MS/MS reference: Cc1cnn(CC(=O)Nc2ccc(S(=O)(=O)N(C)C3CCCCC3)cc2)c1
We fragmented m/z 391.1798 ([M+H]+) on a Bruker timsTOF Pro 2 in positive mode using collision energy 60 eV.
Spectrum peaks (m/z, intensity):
strong (>30%): 95.061 [C5H7N2+]
medium (5-30%): 132.045 [C8H6NO+] 104.050 [C7H6N+]
weak (<5%): 120.045 [C7H6NO+] 83.061 [C4H7N2+] 77.039 [C6H5+] 68.050 [C4H6N+]
CCS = 206.2
